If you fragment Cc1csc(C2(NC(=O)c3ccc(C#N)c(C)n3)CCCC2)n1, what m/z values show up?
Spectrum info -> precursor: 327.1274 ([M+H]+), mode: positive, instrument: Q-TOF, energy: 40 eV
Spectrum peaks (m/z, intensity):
#mass;RelativeIntensity;assignment
100.022;207;C4H6NS+
112.022;57;C5H6NS+
138.037;72;C7H8NS+
151.045;27;C8H9NS+
164.053;38;C9H10NS+
166.069;999;C9H12NS+
168.066;51;
